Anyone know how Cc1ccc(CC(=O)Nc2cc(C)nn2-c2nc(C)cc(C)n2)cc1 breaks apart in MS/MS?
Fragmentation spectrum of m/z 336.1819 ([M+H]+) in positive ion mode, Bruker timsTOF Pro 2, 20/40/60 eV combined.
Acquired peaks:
77.040	2
79.055	2
95.061	2
96.069	5
105.071	24
107.061	3
123.080	13
136.088	3
187.099	3
204.126	100
212.119	11
336.183	58
Ion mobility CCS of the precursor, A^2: 180.0
